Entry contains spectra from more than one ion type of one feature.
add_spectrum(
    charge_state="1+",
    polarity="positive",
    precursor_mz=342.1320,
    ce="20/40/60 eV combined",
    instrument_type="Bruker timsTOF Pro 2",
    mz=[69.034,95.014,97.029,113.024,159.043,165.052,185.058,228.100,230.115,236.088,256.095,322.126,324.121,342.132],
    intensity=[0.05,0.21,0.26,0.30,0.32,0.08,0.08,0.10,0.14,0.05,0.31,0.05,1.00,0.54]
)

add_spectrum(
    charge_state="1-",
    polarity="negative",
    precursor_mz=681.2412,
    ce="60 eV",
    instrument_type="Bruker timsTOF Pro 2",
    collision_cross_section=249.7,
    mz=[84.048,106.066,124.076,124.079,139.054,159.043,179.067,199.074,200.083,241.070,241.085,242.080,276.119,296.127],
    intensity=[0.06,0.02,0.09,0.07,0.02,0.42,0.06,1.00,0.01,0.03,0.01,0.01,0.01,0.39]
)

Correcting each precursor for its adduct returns 341.1247 from 342.1320 as [M+H]+; 341.1242 from 681.2412 as [2M-H]-.
{"formula": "C17H18F3NO3", "fragments": "from the [2M-H]- precursor, 296.127 C16H17F3NO-, 199.074 C11H10F3-, 124.076 C7H10NO-", "smiles": "O=C(O)C1(C(=O)N2CCCC(c3cccc(C(F)(F)F)c3)C2)CC1", "name": "1-{3-[3-(trifluoromethyl)phenyl]piperidine-1-carbonyl}cyclopropane-1-carboxylic acid"}
